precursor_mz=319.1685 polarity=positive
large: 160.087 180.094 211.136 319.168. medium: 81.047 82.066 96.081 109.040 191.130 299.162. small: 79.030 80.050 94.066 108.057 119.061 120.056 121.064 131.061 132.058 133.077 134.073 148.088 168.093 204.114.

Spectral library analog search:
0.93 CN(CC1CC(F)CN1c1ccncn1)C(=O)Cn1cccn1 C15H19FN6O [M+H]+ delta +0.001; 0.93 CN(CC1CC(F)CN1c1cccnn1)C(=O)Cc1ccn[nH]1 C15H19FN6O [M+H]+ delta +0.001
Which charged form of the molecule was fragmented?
[M+H]+
MONOISOTOPIC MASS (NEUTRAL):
318.1604
Candidate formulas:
C14H26N2O4S (-0.3 ppm), C15H19FN6O (+2.5 ppm), C8H24FN6O4P (+9.9 ppm); 33 CHNOPSFCl formulas within 10 ppm
Identify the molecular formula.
C15H19FN6O
Formula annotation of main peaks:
211.136 C10H16FN4+, 180.094 C9H11FN3+, 160.087 C9H10N3+
Propose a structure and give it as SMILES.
CN(CC1CC(F)CN1c1ccncn1)C(=O)Cc1ccn[nH]1
MS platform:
Bruker timsTOF Pro 2
CE:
20/40/60 eV combined
CCS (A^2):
171.0
